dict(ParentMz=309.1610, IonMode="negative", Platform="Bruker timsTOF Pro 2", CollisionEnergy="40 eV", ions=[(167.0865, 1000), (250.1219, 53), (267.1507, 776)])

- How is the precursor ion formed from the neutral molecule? [M-H]-
- What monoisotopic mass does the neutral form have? 310.1681
- State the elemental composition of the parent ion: C19H21N2O2-
- Major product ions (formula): 267.1507 C17H19N2O-, 250.1219 C17H16NO-, 167.0865 C13H11-
- Looking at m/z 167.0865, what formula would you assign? C13H11-
- Losses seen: C2H2O (ketene) to 267.1507
- Best-fit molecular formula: C19H22N2O2
- Unsaturation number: 10
- Predicted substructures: amide; benzene ring
- Give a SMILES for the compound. CC(=O)NC(C)C(=O)NCc1cccc(-c2cccc(C)c2)c1
